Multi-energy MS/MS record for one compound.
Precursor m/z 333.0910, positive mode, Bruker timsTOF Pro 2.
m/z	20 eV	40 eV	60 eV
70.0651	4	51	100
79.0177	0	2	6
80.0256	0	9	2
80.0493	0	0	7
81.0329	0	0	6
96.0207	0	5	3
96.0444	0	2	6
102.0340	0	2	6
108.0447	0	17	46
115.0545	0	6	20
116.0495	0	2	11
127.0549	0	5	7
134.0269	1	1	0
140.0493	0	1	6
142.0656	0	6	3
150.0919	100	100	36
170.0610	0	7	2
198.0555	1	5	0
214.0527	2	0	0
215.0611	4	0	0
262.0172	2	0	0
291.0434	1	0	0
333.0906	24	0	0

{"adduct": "[M+H]+", "fragments": "116.0495 C8H6N+, 70.0651 C4H8N+", "formula": "C16H16N2O4S", "smiles": "N#Cc1cccc(OCc2ccc(S(=O)(=O)N3CCCC3)o2)c1"}
